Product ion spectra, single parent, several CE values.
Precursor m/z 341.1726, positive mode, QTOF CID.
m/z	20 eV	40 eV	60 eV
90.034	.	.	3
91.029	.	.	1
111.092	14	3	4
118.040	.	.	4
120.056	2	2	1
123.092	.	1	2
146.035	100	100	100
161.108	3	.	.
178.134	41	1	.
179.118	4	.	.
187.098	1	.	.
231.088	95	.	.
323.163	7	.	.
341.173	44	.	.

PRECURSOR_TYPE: [M+H]+
Suggest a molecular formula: C17H20N6O2
Suggested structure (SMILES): c1(C(=O)NC2CCOC2c2c(C)nn(C)c2C)cnn2ncccc12
Identity: N-[(2R,3S)-2-(1,3,5-trimethyl-1H-pyrazol-4-yl)oxolan-3-yl]pyrazolo[1,5-b]pyridazine-3-carboxamide
